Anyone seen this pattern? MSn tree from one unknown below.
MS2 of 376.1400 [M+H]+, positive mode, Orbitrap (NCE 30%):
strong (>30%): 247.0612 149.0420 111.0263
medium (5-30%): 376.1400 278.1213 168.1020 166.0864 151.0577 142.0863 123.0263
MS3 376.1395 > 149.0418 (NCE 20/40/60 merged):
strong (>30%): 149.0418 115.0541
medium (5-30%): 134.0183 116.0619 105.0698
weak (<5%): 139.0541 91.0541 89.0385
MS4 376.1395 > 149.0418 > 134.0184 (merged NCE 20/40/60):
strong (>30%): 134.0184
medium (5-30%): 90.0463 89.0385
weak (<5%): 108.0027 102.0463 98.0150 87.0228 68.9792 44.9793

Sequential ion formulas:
C20H26NO2S2+ -(C11H17NO2S)-> C9H9S+ -(CH3)-> C8H6S+
{"formula": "C20H25NO2S2", "class": "Piperidines / Piperidinecarboxylic acids and derivatives", "name": "tiagabine", "smiles": "Cc1ccsc1C(=CCCN1CCCC(C(=O)O)C1)c1sccc1C"}
